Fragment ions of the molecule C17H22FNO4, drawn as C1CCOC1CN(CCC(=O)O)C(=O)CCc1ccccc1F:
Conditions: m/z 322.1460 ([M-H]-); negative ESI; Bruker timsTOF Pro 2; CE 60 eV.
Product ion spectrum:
{75.024, 3} | {93.035, 2} | {95.030, 8} | {116.050, 7} | {128.050, 23} | {130.067, 7} | {131.038, 7} | {144.045, 63} | {146.061, 100} | {172.097, 3}
Ion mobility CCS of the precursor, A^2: 177.3
